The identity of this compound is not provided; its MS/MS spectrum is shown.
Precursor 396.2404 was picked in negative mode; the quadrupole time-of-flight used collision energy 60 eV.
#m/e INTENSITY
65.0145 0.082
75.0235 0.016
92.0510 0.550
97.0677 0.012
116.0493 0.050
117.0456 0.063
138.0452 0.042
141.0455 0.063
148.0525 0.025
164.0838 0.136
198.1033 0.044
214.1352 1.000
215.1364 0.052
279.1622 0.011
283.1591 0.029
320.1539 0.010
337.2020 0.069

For [M-H]- the neutral molecule weighs 396.2404 + 1.0073 = 397.2477.
10 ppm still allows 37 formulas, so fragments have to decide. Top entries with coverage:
C22H31N5O2 -0.2 ppm, 100%
C19H32FN5O3 -3.1 ppm, 95%
C19H35N5O2S -8.7 ppm, 94%
C17H31N7O4 +9.9 ppm, 93%
Chosen: C22H31N5O2. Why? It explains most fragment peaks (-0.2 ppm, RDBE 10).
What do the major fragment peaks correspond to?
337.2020 C20H25N4O-, loss of C2H5NO
214.1352 C13H16N3-, loss of C9H14N2O2
198.1033 C12H12N3-, loss of C10H18N2O2
164.0838 C8H10N3O-, loss of C14H20N2O
141.0455 C9H5N2-, loss of C13H25N3O2
138.0452 C6H6N2O2-, loss of C16H24N3
117.0456 C7H5N2-, loss of C15H25N3O2
92.0510 C6H6N-, loss of C16H24N4O2
65.0145 C3HN2-, loss of C19H29N3O2
Which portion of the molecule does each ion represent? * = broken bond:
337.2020 *C1CCCCN1CC(=O)Nc1cc(C(C)(C)C)nn1-c1ccccc1
214.1352 *Nc1cc(C(C)(C)C)nn1-c1ccccc1
164.0838 *C(=O)Nc1cc(C(C)(C)C)nn1*
141.0455 *c1cc(*)n(-c2ccccc2)n1
The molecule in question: 1-{[(3-tert-butyl-1-phenyl-1H-pyrazol-5-yl)carbamoyl]methyl}-N-methylpiperidine-2-carboxamide (C22H31N5O2), SMILES CC(C)(C)c1cc(NC(=O)CN2CCCCC2C(=O)NC)n(-c2ccccc2)n1.
